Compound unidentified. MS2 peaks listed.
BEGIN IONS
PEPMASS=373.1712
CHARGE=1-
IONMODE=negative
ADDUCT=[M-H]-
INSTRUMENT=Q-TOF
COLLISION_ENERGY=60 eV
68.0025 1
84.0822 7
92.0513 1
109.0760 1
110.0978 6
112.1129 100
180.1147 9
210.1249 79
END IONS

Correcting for [M-H]-, the parent compound comes out at 373.1712 + 1.0073 = 374.1785 Da.
Elemental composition C19H26N4O2S (+2.2 ppm, RDBE 9), picked from 78 formulas within 10 ppm.
Going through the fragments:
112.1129 C7H14N-, loss of C12H11N3O2S
110.0978 C7H12N-, loss of C12H13N3O2S
84.0822 C5H10N-, loss of C14H15N3O2S
Spectrum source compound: Cc1cc(C)cc(-c2nnc(NC(=O)N3CCCOC(C(C)C)C3)s2)c1, C19H26N4O2S.
